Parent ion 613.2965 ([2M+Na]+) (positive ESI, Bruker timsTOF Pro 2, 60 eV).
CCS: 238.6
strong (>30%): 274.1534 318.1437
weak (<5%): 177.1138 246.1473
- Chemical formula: C14H21N3O4
- Functional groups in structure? amide, piperidine
- Which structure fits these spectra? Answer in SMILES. Cc1nn(CC(=O)N2CCCC(OC3CCC3)C2)c(=O)o1
- Compound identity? 3-[2-(3-cyclobutoxypiperidin-1-yl)-2-oxoethyl]-5-methyl-2,3-dihydro-1,3,4-oxadiazol-2-one
